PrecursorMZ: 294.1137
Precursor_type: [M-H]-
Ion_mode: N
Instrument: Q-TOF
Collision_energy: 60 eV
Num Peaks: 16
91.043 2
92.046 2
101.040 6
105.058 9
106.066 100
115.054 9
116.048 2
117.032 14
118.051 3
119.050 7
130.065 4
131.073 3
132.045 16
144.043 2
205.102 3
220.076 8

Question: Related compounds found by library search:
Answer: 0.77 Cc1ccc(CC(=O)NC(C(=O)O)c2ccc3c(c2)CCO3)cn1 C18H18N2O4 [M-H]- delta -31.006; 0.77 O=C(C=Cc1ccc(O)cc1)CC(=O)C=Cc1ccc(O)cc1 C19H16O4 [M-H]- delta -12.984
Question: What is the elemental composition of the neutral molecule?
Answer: C18H17NO3
Question: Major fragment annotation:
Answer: 220.076 C15H10NO-, 132.045 C8H6NO-, 115.054 C9H7-, 106.066 C7H8N-, 105.058 C7H7N-
Question: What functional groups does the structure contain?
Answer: carboxylic acid, amide, benzene ring
Question: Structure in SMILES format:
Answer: Cc1cc(NC(=O)C2(c3ccccc3)CC2)ccc1C(=O)O
Question: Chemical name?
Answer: 2-methyl-4-(1-phenylcyclopropaneamido)benzoic acid
